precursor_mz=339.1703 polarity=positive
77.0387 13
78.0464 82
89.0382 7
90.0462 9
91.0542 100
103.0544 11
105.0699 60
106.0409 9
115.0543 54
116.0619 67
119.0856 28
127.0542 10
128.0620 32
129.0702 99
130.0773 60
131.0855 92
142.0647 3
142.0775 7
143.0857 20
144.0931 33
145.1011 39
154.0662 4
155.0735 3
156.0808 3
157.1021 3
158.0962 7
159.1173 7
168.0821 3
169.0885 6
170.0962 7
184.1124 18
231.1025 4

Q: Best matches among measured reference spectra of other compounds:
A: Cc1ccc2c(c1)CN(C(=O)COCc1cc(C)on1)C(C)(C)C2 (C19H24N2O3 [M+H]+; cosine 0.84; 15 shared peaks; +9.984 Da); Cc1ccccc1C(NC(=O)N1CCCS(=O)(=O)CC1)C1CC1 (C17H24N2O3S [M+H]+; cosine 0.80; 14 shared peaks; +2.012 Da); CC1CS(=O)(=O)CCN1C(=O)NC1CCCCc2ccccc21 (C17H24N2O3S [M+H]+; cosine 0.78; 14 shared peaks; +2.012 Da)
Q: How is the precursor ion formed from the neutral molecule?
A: [M+H]+
Q: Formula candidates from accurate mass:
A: C20H22N2O3 (-0.1 ppm), C8H22F4N8S (+1.8 ppm), C13H27FN4OS2 (+5.9 ppm), C10H20F6N6 (-6.9 ppm); 44 CHNOPSFCl formulas within 10 ppm
Q: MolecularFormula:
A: C20H22N2O3
Q: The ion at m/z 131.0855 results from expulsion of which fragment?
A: C10H12N2O3
Q: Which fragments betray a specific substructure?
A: 91.0542 = benzyl/tropylium
Q: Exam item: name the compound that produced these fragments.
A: 1-(3,5-dimethylphenyl)-N-[(4-nitrophenyl)methyl]cyclobutane-1-carboxamide
Q: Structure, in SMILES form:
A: Cc1cc(C)cc(C2(C(=O)NCc3ccc([N+](=O)[O-])cc3)CCC2)c1
Q: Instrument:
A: Bruker timsTOF Pro 2
Q: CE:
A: 60 eV
Q: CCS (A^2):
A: 189.4
